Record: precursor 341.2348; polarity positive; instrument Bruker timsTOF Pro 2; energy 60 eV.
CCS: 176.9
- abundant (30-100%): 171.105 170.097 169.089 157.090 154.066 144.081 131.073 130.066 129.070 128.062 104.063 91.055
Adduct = [M+H]+
Formula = C20H28N4O
Smiles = Cc1noc(C2CCN(Cc3ccc(CN4CCCCC4)cc3)C2)n1
